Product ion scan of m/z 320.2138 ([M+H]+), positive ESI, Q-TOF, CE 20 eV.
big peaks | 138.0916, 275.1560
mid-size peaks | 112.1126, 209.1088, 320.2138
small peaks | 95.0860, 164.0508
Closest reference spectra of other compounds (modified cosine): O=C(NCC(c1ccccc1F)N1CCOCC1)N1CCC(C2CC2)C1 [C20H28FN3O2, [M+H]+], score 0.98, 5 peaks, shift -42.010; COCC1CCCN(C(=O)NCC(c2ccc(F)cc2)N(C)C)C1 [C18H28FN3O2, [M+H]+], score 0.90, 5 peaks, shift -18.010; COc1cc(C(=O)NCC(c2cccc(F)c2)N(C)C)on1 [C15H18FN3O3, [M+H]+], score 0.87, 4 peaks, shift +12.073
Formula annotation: C18H26FN3O
What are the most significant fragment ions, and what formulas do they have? 275.1560 C16H20FN2O+, 209.1088 C11H14FN2O+, 138.0916 C8H12NO+
Substructure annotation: tertiary amine, urea, benzene ring, pyrrolidine, aryl fluoride
Structure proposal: c1(F)ccc(C(CNC(=O)N2CCCC23CCC3)N(C)C)cc1
Structure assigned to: N-[2-(dimethylamino)-2-(4-fluorophenyl)ethyl]-5-azaspiro[3.4]octane-5-carboxamide
